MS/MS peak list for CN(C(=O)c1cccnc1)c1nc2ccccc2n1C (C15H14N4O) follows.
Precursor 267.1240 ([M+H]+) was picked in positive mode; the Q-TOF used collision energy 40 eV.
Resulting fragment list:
• 236.083: 7 C14H10N3O+
• 160.088: 5 C9H10N3+
• 146.071: 3 C8H8N3+
• 119.061: 100 C7H7N2+
• 106.029: 34 C6H4NO+
• 92.050: 3
• 78.034: 54 C5H4N+
Collision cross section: 160.6
